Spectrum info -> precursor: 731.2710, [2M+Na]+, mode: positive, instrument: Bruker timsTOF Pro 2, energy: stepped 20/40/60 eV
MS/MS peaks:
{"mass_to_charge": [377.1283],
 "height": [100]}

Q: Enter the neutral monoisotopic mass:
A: 354.1391
Q: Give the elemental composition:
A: C17H20F2N2O4
